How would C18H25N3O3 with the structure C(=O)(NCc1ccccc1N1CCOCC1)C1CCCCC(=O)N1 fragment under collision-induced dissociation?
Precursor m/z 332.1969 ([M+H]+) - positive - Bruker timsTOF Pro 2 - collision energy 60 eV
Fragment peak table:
moderate (5-30%) at m/z 130.066 133.088 112.076.
major (above 30% of base peak) at m/z 118.066 148.113 120.081 91.055 146.097 176.108 131.073 117.058 132.081.
